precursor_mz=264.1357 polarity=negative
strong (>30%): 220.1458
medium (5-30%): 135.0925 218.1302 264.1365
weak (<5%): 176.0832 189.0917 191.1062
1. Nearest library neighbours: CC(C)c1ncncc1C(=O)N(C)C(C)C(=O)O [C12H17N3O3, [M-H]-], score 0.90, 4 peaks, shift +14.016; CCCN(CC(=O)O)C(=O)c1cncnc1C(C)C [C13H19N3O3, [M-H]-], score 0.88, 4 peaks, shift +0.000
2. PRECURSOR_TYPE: [M-H]-
3. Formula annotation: C13H19N3O3
4. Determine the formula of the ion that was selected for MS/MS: C13H18N3O3-
5. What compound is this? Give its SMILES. CCN(CC(=O)O)C(=O)c1cnc(C)nc1C(C)C
6. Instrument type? Bruker timsTOF Pro 2
7. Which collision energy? 20 eV
